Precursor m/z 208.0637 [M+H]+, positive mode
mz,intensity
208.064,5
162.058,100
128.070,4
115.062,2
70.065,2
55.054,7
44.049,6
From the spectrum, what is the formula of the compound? C7H13NO4S. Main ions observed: 162.058 C6H12NO2S+, 128.070 C6H10NO2+, 55.054 C4H7+, 44.049 C2H6N+. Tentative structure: CN(CC(=O)O)C1CCS(=O)(=O)C1. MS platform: Orbitrap ID-X. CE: 30% (normalized).
